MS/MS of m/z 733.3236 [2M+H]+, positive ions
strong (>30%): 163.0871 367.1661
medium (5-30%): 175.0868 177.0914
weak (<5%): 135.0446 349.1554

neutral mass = 366.1580
formula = C21H22N2O4
fragments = 367.1661 C21H23N2O4+; 177.0914 C11H13O2+; 175.0868 C10H11N2O+; 163.0871 C9H11N2O+
smiles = CC1(C)Cc2cccc(OCC(=O)Nc3ccc4c(c3)NC(=O)CC4)c2O1
name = 2-[(2,2-dimethyl-2,3-dihydro-1-benzofuran-7-yl)oxy]-N-(2-oxo-1,2,3,4-tetrahydroquinolin-7-yl)acetamide
instrument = Bruker timsTOF Pro 2
collision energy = 40 eV
ccs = 274.6
